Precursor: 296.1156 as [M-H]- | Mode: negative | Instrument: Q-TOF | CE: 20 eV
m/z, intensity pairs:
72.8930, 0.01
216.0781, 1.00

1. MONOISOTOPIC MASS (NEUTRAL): 297.1226
2. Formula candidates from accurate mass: C15H15N5O2 (+1.0 ppm), C12H19ClF3N3 (+3.1 ppm), C11H23NO6S (-5.8 ppm); 25 CHNOPSFCl formulas within 10 ppm
3. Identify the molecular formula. C15H15N5O2
4. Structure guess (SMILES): COc1ccc(-c2cc(C(=O)NCc3ncc[nH]3)[nH]n2)cc1
